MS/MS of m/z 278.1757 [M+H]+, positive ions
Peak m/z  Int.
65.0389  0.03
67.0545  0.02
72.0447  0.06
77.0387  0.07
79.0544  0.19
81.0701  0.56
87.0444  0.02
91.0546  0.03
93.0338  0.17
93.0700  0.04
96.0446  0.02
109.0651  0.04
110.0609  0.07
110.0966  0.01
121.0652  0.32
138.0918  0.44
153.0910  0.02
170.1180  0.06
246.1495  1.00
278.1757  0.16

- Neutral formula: C16H23NO3
- Assign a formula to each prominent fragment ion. 246.1495 C15H20NO2+, 138.0918 C8H12NO+, 121.0652 C8H9O+, 81.0701 C6H9+, 79.0544 C6H7+
- Neutral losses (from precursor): CH4O (methanol) to 246.1495
- Which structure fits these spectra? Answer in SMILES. COC(=O)C1C2CCC(C2)C1NC(=O)C1CC=CCC1
- Instrument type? Bruker timsTOF Pro 2
- Collision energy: stepped 20/40/60 eV
- CCS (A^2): 166.8
